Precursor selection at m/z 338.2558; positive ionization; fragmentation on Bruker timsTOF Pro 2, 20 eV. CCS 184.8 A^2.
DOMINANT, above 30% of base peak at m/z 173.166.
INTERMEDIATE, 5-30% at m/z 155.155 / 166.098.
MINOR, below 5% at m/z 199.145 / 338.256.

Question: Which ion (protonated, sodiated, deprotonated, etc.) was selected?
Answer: [M+H]+
Question: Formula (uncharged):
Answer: C17H31N5O2
Question: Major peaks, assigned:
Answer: 173.166 C9H21N2O+, 166.098 C8H12N3O+, 155.155 C9H19N2+
Question: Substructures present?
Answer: alcohol, tertiary amine, urea, piperazine, pyrazole
Question: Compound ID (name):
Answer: N-(1-ethyl-3,5-dimethyl-1H-pyrazol-4-yl)-4-(2-hydroxy-2-methylpropyl)-2-methylpiperazine-1-carboxamide
Question: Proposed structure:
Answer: CCn1nc(C)c(NC(=O)N2CCN(CC(C)(C)O)CC2C)c1C
